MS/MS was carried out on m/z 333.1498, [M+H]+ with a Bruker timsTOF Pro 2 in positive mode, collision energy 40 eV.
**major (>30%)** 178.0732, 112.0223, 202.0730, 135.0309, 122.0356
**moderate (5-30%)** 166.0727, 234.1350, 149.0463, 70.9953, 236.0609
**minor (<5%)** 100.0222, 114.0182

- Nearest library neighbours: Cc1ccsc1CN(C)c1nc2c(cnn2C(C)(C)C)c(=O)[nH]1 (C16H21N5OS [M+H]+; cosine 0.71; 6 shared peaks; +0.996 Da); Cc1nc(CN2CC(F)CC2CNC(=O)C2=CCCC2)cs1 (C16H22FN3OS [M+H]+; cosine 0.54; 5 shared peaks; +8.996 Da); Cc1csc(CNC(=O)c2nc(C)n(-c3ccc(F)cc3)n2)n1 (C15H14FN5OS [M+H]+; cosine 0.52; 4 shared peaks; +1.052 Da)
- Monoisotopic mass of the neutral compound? 332.1419
- Possible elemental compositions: C15H20N6OS (+1.8 ppm), C12H27ClFN2O3P (-2.0 ppm), C14H25ClN4OS (-3.7 ppm), C12H26FO7P (+7.5 ppm); 54 CHNOPSFCl formulas within 10 ppm
- From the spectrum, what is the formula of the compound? C15H20N6OS
- Give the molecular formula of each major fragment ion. 234.1350 C11H16N5O+, 202.0730 C9H8N5O+, 178.0732 C7H8N5O+, 166.0727 C6H8N5O+, 149.0463 C6H5N4O+, 135.0309 C5H3N4O+, 112.0223 C5H6NS+, 100.0222 C4H6NS+
- Which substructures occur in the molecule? pyrazole, thiazole, pyrimidine
- Resolved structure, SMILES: C(C)(C)(C)n1ncc2c(=O)[nH]c(N(C)Cc3cnc(C)s3)nc21
